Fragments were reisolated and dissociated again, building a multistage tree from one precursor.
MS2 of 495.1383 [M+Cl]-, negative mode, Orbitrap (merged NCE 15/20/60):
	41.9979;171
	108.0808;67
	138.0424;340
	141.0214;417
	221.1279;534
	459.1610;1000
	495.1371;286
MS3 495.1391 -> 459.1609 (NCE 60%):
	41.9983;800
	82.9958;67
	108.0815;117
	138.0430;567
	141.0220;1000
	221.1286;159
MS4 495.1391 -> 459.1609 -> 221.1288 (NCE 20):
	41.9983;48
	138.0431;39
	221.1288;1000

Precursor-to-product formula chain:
C23H29Cl2N4O2S- -(ClH)-> C23H28ClN4O2S- -(C11H11ClN2S)-> C12H17N2O2-
formula: C23H29ClN4O2S
smiles: Cc1ncc(Cl)cc1NCc1ccc(C(=O)NC(CC2CCCC2)C(=O)NC2CC2)s1
